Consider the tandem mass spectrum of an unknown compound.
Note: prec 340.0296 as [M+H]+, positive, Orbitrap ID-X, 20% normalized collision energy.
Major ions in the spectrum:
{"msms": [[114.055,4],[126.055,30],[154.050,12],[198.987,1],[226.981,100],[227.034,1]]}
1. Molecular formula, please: C13H14BrN3O3
2. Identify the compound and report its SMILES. O=C(COCc1cc(C)on1)N(C)c1ccc(Br)cn1
